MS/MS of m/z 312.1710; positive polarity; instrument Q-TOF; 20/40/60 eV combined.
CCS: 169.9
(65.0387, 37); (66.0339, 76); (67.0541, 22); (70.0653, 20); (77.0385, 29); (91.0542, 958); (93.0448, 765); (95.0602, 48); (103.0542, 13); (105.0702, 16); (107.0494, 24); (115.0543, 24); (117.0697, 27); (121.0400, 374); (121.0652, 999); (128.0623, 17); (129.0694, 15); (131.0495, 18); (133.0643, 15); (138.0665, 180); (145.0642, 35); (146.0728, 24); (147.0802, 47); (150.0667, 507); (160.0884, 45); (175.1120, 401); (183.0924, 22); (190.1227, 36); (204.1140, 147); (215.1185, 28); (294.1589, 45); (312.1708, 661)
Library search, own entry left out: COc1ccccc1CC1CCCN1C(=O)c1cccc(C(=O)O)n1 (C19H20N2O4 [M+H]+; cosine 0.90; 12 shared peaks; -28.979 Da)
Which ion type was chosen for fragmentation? [M+H]+
Which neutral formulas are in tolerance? C18H21N3O2 (+1.1 ppm), C8H22FN9OS (-4.8 ppm), C11H26FN5S2 (+7.6 ppm), C11H26N3O5P (+8.7 ppm); 26 CHNOPSFCl formulas within 10 ppm
Suggest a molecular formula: C18H21N3O2
Annotated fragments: 204.1140 C11H14N3O+; 175.1120 C12H15O+; 150.0667 C7H8N3O+; 138.0665 C6H8N3O+; 121.0652 C8H9O+; 121.0400 C6H5N2O+; 93.0448 C5H5N2+; 91.0542 C7H7+
Report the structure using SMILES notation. c1cccc(OC)c1CC1CCCN1C(=O)c1cnc(C)cn1
